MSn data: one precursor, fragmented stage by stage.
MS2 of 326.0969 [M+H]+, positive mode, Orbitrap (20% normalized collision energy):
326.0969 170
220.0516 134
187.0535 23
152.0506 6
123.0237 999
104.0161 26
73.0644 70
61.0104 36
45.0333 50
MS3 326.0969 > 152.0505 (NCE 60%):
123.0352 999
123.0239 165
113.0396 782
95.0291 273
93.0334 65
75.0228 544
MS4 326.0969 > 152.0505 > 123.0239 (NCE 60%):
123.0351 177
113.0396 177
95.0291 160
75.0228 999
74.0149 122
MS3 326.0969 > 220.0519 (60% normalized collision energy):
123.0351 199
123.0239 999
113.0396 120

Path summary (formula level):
C14H17FN3O3S+ -(C6H10N2O2S)-> C8H7FNO+ -(CH3N)-> C7H4FO+
C14H17FN3O3S+ -(C4H10OS)-> C10H7FN3O2+
Formula	C14H16FN3O3S
Smiles	CCOCCSc1nnc(CNC(=O)c2ccc(F)cc2)o1
